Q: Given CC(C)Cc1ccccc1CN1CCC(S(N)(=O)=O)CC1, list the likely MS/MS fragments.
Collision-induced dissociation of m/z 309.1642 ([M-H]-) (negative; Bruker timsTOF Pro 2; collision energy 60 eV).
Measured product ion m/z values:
ABUNDANT, over 30%: m/z 78.973 [HNO2S-]; 79.981 [H2NO2S-]
LESS ABUNDANT, 5 to 30%: m/z 63.962 [O2S-]
